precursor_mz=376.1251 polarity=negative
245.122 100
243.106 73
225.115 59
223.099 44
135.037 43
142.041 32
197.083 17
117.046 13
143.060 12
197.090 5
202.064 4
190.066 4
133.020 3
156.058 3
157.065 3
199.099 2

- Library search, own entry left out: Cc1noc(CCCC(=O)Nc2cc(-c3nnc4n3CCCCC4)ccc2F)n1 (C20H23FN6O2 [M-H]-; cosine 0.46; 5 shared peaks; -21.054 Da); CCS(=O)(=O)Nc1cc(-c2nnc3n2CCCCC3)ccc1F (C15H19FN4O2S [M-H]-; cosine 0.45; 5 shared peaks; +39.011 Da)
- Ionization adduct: [M-H]-
- Formulas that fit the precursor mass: C17H20FN5O2S (+0.5 ppm), C13H23ClF3N3O4 (-1.4 ppm), C13H28FNO6S2 (-4.9 ppm), C14H24ClN5O3S (+9.4 ppm); 105 CHNOPSFCl formulas within 10 ppm
- What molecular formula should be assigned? C17H20FN5O2S
- Formula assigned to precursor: C17H19FN5O2S-
- Substructure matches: aniline nitrogen; nitrile; sulfonamide; benzene ring; aryl fluoride
- Report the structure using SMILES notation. N#CCCCS(=O)(=O)Nc1ccc(F)c(-c2nnc3n2CCCCC3)c1
- Which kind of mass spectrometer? Bruker timsTOF Pro 2
- Which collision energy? 60 eV
- CCS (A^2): 190.0
